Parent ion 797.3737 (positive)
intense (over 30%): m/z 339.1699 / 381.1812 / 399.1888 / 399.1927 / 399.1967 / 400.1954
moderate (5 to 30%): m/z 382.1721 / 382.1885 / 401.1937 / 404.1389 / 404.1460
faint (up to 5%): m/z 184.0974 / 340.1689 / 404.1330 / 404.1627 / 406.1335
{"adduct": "[2M+H]+", "neutral_mass": "398.1842", "formula": "C22H26N2O5", "rdbe": "11", "name": "2-{2-[5-(4-ethylphenyl)-1,2-oxazole-3-carbonyl]-8-oxa-2-azaspiro[4.5]decan-3-yl}acetic acid", "smiles": "CCc1ccc(-c2cc(C(=O)N3CC4(CCOCC4)CC3CC(=O)O)no2)cc1", "instrument": "Bruker timsTOF Pro 2", "collision_energy": "40 eV"}
